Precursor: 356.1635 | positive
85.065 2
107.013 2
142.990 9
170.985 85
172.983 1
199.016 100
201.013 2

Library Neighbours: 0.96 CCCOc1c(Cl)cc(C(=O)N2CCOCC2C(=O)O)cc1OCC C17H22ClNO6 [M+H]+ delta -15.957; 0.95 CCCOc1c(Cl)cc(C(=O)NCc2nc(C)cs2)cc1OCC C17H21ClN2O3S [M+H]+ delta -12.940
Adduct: [M+H]+
Candidate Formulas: C15H27ClFNO5 (+0.1 ppm), C14H27FNO6P (+0.6 ppm), C18H26ClNO4 (+3.3 ppm), C13H24ClF2N5O2 (-6.9 ppm); 57 CHNOPSFCl formulas within 10 ppm
Formula: C18H26ClNO4
Smiles: CCCOc1c(Cl)cc(C(=O)N(C)C2CC(OC)C2)cc1OCC
Instrument: Bruker timsTOF Pro 2
Collision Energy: 40 eV
